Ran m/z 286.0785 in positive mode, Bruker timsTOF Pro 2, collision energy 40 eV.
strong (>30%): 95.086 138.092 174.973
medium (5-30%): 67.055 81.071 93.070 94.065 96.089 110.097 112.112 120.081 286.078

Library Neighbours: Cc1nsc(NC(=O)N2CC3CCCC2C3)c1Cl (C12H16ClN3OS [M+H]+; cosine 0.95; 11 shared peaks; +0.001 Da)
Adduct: [M+H]+
Neutral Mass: 285.0703
Candidate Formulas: C9H17ClFN3O2S (-0.6 ppm), C12H16ClN3OS (+3.4 ppm), C8H6F3N9 (+4.9 ppm); 37 CHNOPSFCl formulas within 10 ppm
Formula: C12H16ClN3OS
Fragments: 174.973 C5H4ClN2OS+, 138.092 C8H12NO+, 112.112 C7H14N+, 110.097 C7H12N+, 95.086 C7H11+, 93.070 C7H9+, 81.071 C6H9+, 67.055 C5H7+
Rdbe: 6
Smiles: Cc1nsc(NC(=O)N2CC3CCC2CC3)c1Cl
Name: N-(4-chloro-3-methyl-1,2-thiazol-5-yl)-2-azabicyclo[2.2.2]octane-2-carboxamide
